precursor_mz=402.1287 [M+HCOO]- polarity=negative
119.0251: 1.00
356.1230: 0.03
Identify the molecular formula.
C16H18F3N3O3
What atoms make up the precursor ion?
C17H19F3N3O5-
What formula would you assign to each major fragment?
356.1230 C16H17F3N3O3-, 119.0251 C6H3N2O-
Parent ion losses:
CH2O2 (formic acid from the adduct) to 356.1230
Annotation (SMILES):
N#Cc1ccc(OC2CCC(NC(=O)COCC(F)(F)F)CC2)nc1
Instrument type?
Bruker timsTOF Pro 2
Collision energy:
20/40/60 eV combined
Collision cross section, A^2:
207.6
